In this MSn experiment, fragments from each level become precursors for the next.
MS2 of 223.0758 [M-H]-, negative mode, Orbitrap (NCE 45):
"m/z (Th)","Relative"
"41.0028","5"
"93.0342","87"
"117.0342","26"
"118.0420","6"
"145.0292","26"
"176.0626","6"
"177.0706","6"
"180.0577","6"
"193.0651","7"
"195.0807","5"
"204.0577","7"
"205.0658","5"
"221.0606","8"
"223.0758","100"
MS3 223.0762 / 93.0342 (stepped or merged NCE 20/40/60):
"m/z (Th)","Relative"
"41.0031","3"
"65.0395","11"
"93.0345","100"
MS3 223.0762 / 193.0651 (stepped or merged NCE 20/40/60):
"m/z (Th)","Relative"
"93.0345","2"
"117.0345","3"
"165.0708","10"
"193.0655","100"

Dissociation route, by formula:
C15H11O2-, minus C9H6O gives C6H5O-
C15H11O2-, minus CH2O gives C14H9O-
FORMULA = C15H12O2
SMILES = O=C(C=Cc1ccc(O)cc1)c1ccccc1
NAME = 4-Hydroxychalcone
